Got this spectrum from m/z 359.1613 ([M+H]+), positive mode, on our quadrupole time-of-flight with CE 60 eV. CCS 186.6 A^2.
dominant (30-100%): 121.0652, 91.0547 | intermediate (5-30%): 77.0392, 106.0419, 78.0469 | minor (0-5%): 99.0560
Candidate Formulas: C12H28ClN4O4P (+1.0 ppm), C10H24F2N8S2 (+1.9 ppm), C19H22N2O5 (+3.2 ppm), C11H25Cl2FN8 (-6.4 ppm), C15H32FO2PS2 (-7.0 ppm); 70 CHNOPSFCl formulas within 10 ppm
Formula: C19H22N2O5
Fragments: 121.0652 C8H9O+, 106.0419 C7H6O+, 91.0547 C7H7+, 78.0469 C6H6+, 77.0392 C6H5+
Smiles: COc1cccc(CN(C)C(=O)NCCOc2ccc3c(c2)OCO3)c1
